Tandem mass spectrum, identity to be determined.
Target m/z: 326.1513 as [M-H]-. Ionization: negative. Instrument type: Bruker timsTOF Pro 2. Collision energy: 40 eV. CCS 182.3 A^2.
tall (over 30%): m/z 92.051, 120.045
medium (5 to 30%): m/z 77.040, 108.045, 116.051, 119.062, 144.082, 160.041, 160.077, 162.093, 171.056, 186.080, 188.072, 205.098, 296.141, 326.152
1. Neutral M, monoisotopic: 327.1583
2. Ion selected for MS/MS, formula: C18H20N3O3-
3. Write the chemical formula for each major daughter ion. 171.056 C10H7N2O-, 120.045 C7H6NO-, 92.051 C6H6N-
4. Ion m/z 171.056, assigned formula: C10H7N2O-
5. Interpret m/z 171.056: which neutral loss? C8H13NO2
6. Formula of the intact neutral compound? C18H21N3O3
7. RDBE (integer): 10
8. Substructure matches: amide; alcohol; benzene ring; pyridine
9. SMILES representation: CCC(NC(=O)c1ccccc1)C(=O)NCc1cccc(CO)n1
10. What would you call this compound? (2S)-N-{[6-(hydroxymethyl)pyridin-2-yl]methyl}-2-(phenylformamido)butanamide
